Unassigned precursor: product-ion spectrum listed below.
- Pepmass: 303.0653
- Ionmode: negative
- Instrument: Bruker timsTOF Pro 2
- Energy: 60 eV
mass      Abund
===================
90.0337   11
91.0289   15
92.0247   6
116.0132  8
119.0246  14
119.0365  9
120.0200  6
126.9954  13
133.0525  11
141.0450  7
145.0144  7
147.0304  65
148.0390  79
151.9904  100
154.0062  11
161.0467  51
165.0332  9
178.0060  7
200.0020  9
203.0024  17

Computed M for [M-H]-: 303.0653 + 1.0073 = 304.0726
Accurate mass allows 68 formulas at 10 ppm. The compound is C14H13ClN4O2 (-0.4 ppm, 10 rings plus double bonds).
Observed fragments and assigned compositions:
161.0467 C7H5N4O-, loss of C7H7ClO
154.0062 C7H5ClNO-, loss of C7H7N3O
151.9904 C7H3ClNO-, loss of C7H9N3O
147.0304 C6H3N4O-, loss of C8H9ClO
133.0525 C6H5N4-, loss of C8H7ClO2
126.9954 C6H4ClO-, loss of C8H8N4O
119.0246 C6H3N2O-, loss of C8H9ClN2O
Structural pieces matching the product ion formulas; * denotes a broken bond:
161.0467 *CNc1ncnc2onc(C)c12
154.0062 *NCc1cc(Cl)ccc1O*
151.9904 *NCc1cc(Cl)ccc1O*
147.0304 *Nc1ncnc2onc(C)c12
Answer: C14H13ClN4O2, c1(OC)ccc(Cl)cc1CNc1ncnc2onc(C)c12
